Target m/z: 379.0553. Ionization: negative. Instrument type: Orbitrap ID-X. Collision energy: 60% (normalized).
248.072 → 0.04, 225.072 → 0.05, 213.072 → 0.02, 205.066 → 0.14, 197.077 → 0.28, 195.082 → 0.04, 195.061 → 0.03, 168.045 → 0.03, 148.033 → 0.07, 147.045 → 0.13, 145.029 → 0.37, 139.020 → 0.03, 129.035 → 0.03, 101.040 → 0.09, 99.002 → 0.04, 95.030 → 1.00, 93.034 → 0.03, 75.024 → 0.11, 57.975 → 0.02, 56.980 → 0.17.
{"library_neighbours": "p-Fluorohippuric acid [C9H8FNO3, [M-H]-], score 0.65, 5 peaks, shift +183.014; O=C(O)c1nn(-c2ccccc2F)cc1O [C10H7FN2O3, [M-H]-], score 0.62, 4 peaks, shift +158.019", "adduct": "[M-H]-", "formula": "C20H13FN2O3S", "fragments": "205.066 C15H9O-; 197.077 C14H10F-; 147.045 C9H7O2-; 145.029 C9H5O2-; 95.030 C6H4F-", "groups": "lactam; ketone; benzene ring; thiazole; aryl fluoride", "smiles": "c1cnc(N2C(=O)C(=O)C(=C(O)c3ccccc3)C2c2ccccc2F)s1"}
